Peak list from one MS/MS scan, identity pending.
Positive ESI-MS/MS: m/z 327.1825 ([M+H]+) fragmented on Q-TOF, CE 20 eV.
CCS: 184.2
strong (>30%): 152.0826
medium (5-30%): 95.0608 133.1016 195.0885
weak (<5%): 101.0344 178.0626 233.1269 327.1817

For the [M+H]+ case the neutral comes to 327.1825 - 1.0073 = 326.1752 Da.
Within 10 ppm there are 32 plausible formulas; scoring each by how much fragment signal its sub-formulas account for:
C15H23FN4O3 -0.6 ppm, 100%
C16H27N2O3P -2.2 ppm, 100%
C18H22N4O2 +2.9 ppm, 100%
C15H26N4O2S -7.4 ppm, 100%
Coverage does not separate C18H22N4O2 from C15H23FN4O3; the formula is C18H22N4O2 (+2.9 ppm, RDBE 10).
Product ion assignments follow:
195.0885 C8H11N4O2+, loss of C10H12
152.0826 C7H10N3O+, loss of C11H13NO
133.1016 C10H13+, loss of C8H10N4O2
95.0608 C5H7N2+, loss of C13H16N2O2
Result: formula C18H22N4O2, SMILES Cc1cc(C)cc(C(C)NC(=O)NCC(=O)Nc2cccnc2)c1
